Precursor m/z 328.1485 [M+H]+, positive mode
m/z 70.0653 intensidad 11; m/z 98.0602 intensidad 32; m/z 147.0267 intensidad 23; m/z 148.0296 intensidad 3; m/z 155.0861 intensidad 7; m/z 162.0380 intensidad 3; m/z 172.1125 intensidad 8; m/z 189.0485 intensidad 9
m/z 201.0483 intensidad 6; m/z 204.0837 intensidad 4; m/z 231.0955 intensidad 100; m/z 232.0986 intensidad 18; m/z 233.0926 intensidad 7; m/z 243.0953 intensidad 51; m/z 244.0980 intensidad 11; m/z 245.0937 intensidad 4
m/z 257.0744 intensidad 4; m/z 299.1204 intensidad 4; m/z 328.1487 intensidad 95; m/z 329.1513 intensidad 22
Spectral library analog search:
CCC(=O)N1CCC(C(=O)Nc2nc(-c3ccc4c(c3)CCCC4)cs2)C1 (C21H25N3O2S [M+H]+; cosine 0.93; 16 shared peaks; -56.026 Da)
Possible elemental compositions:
C14H24ClF2NO3 (-0.2 ppm), C18H21N3OS (+2.1 ppm), C12H26ClN3O3S (+8.8 ppm), C11H22FN3O7 (-9.0 ppm); 41 CHNOPSFCl formulas within 10 ppm
Proposed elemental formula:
C18H21N3OS
Parent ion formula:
C18H22N3OS+
What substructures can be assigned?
amide; secondary amine; benzene ring; pyrrolidine; thiazole
Compound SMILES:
O=C(Nc1nc(-c2ccc3c(c2)CCCC3)cs1)C1CCNC1
Instrument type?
Bruker timsTOF Pro 2
Which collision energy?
stepped 20/40/60 eV
Collision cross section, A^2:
188.9
